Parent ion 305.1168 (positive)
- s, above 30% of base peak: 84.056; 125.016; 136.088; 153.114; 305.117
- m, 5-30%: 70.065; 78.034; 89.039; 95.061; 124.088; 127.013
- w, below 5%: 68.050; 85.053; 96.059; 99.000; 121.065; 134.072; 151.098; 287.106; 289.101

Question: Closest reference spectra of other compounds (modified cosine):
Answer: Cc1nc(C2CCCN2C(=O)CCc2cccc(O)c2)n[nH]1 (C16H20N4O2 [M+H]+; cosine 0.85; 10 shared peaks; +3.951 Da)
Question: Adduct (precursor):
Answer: [M+H]+
Question: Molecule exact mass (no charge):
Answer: 304.1091
Question: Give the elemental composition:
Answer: C15H17ClN4O
Question: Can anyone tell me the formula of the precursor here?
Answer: C15H18ClN4O+
Question: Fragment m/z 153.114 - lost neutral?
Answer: C8H5ClO
Question: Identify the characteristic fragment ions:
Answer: 125.016 = chlorobenzyl; 70.065 = pyrrolinium (proline/pyrrolidine immonium)
Question: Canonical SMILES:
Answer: Cc1nc(C2CCCN2C(=O)Cc2ccc(Cl)cc2)n[nH]1
Question: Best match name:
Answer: 2-(4-chlorophenyl)-1-[(2S)-2-(5-methyl-1H-1,2,4-triazol-3-yl)pyrrolidin-1-yl]ethan-1-one
Question: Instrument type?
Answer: Bruker timsTOF Pro 2
Question: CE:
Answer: 20/40/60 eV combined
Question: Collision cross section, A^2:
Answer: 171.9
